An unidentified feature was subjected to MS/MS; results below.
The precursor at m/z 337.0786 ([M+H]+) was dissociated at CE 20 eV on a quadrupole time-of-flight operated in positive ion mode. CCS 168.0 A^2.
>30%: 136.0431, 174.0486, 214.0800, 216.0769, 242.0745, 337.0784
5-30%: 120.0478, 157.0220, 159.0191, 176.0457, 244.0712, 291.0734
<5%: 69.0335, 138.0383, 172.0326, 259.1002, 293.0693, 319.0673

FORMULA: C13H18ClFN2O3S
SMILES: CC(C)(NS(C)(=O)=O)C(=O)NCCc1ccc(F)cc1Cl
